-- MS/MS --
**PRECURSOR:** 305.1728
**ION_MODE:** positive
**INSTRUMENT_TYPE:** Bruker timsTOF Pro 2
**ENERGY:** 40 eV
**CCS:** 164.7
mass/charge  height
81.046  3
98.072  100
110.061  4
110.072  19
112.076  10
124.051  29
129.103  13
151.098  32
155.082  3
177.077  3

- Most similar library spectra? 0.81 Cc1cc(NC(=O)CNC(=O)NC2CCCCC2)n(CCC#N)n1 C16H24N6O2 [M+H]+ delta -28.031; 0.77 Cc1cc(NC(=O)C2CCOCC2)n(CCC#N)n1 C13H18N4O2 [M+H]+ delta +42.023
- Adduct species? [M+H]+
- Which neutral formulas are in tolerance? C14H20N6O2 (+2.5 ppm), C9H20F4N6O (+6.7 ppm), C9H18F2N10 (-9.4 ppm); 23 CHNOPSFCl formulas within 10 ppm
- Which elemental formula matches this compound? C14H20N6O2
- Structure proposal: c1(NC(=O)NCC2CC(=O)N(C)C2)cc(C)n(CCC#N)n1
- Name: 1-[1-(2-cyanoethyl)-5-methyl-1H-pyrazol-3-yl]-3-[(1-methyl-5-oxopyrrolidin-3-yl)methyl]urea
